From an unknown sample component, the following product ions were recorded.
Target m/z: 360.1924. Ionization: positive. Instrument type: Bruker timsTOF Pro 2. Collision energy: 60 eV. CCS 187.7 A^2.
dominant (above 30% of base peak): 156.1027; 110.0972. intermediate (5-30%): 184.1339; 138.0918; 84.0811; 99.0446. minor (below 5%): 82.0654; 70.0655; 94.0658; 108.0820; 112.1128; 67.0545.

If [M+H]+ is correct, the neutral compound is 360.1924 - 1.0073 = 359.1851 Da.
Got 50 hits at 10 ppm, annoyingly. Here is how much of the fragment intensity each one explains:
C12H25N9O2S -0.2 ppm, 100%
C16H26FN3O5 -1.5 ppm, 100%
C19H25N3O4 +1.7 ppm, 100%
C17H30NO5P -2.9 ppm, 100%
Equal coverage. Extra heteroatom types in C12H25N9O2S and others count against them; C19H25N3O4 stands (+1.7 ppm, RDBE 9).
Taking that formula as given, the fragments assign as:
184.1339 C10H18NO2+, loss of C9H8N2O2
156.1027 C8H14NO2+, loss of C11H12N2O2
138.0918 C8H12NO+, loss of C11H14N2O3
110.0972 C7H12N+, loss of C12H14N2O4
99.0446 C5H7O2+, loss of C14H19N3O2
84.0811 C5H10N+, loss of C14H16N2O4; tetrahydropyridinium (piperidine type)
82.0654 C5H8N+, loss of C14H18N2O4
Our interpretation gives ethyl 1-[1-oxo-1-(3-oxo-1,2,3,4-tetrahydroquinoxalin-1-yl)propan-2-yl]piperidine-3-carboxylate (C19H25N3O4): CCOC(=O)C1CCCN(C(C)C(=O)N2CC(=O)Nc3ccccc32)C1
